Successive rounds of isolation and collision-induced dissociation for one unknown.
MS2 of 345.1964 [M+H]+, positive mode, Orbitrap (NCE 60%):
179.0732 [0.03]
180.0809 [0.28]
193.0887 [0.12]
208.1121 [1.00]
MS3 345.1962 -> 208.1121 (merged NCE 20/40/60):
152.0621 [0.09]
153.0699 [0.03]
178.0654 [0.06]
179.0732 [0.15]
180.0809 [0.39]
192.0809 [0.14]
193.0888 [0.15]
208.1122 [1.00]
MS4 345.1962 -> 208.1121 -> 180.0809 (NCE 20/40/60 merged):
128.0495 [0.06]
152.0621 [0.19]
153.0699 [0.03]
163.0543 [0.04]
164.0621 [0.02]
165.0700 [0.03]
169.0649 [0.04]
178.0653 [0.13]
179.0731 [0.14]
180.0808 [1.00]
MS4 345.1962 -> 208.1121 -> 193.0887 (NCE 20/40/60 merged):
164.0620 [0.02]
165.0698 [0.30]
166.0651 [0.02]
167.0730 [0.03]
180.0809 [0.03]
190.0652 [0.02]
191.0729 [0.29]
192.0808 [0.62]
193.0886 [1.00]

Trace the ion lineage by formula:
C23H25N2O+ -(C8H11NO)-> C15H14N+ -(C2H4)-> C13H10N+
C23H25N2O+ -(C8H11NO)-> C15H14N+ -(CH3)-> C14H11N+
Formula: C23H24N2O
Smiles: c1ccc(CNCc2ccc3c(c2)c2ccccc2n3CC)c(OC)c1
Name: HLCL-61
